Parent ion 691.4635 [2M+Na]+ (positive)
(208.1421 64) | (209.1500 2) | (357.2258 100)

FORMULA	C18H30N4O2
SMILES	CCNC(=O)CN1CCCN(C(=O)c2cc(CC(C)C)c[nH]2)CC1
INSTRUMENT	Bruker timsTOF Pro 2
COLLISION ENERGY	60 eV
CCS	268.5
